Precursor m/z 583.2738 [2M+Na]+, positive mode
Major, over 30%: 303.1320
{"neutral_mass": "280.1423", "formula": "C14H20N2O4", "rdbe": "6", "instrument": "Bruker timsTOF Pro 2", "collision_energy": "40 eV", "ccs": "239.5"}
